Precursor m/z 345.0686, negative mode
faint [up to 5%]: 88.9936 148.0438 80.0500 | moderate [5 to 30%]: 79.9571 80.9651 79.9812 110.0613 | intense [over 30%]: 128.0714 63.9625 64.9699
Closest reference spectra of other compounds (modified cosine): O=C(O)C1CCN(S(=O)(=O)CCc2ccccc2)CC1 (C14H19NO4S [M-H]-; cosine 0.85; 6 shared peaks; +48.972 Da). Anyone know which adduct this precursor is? [M-H]-. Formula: C14H19ClN2O4S. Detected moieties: carboxylic acid; sulfonamide; benzene ring; piperidine; aryl chloride. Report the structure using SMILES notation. CN(Cc1cccc(Cl)c1)S(=O)(=O)N1CCC(C(=O)O)CC1. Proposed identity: 1-{[(3-chlorophenyl)methyl](methyl)sulfamoyl}piperidine-4-carboxylic acid. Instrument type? Bruker timsTOF Pro 2. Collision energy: 60 eV. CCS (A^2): 178.2.
